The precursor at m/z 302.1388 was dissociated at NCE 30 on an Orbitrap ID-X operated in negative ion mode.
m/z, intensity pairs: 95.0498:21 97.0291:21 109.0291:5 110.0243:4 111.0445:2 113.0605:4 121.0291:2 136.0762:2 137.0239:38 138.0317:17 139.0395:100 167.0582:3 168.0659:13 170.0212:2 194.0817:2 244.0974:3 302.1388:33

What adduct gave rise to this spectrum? [M-H]-
Enter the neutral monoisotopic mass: 303.1471
Formulas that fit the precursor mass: C11H22N5O3P (+0.2 ppm), C17H21NO4 (-3.2 ppm), C8H23FN5O4P (-3.6 ppm), C9H23ClFN5O3 (-4.2 ppm); 12 CHNOPSFCl formulas within 5 ppm
State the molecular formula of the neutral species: C17H21NO4
What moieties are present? phenol; alcohol; secondary amine; benzene ring
Please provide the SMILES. CC(Cc1ccc(O)cc1)NCC(O)c1cc(O)cc(O)c1
Proper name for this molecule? fenoterol
